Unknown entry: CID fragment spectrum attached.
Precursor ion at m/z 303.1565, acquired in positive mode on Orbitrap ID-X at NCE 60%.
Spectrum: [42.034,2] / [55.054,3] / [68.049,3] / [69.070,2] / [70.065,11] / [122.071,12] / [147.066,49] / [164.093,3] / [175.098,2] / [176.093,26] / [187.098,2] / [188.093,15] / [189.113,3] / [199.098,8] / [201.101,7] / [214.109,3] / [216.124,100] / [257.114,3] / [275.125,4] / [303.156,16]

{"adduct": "[M+H]+", "neutral_mass": "302.1491", "precursor_ion": "C14H19N6O2+", "fragments": "216.124 C11H14N5+; 176.093 C8H10N5+; 147.066 C7H7N4+", "diagnostic_ions": "70.065 = pyrrolinium (proline/pyrrolidine immonium)", "formula": "C14H18N6O2", "rdbe": "9", "groups": "carbamate; pyrrolidine; pyrazole; pyrimidine", "smiles": "Cc1nc(N2CCC(N3CCOC3=O)C2)c2cnn(C)c2n1"}
